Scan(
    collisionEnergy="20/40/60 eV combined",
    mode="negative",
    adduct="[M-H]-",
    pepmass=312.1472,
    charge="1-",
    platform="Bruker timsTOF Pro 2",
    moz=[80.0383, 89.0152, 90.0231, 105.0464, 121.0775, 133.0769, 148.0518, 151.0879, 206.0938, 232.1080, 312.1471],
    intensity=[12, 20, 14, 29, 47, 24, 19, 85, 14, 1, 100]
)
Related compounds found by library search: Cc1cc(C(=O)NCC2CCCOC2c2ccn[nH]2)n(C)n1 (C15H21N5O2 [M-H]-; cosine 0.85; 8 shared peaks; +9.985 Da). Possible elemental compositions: C10H25Cl2N7 (-1.2 ppm), C16H19N5O2 (+1.9 ppm), C16H27NOS2 (+3.4 ppm), C14H29Cl2NO2 (-9.8 ppm); 28 CHNOPSFCl formulas within 10 ppm. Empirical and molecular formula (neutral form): C16H19N5O2. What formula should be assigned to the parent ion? C16H18N5O2-. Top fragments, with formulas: 206.0938 C10H12N3O2-; 151.0879 C8H11N2O-; 148.0518 C7H6N3O-; 133.0769 C8H9N2-; 121.0775 C7H9N2-; 105.0464 C6H5N2-; 90.0231 C5H2N2-; 89.0152 C5HN2-. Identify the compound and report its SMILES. C(NC(=O)c1ccc(C#N)n1C)C1CCCOC1c1ccn[nH]1.
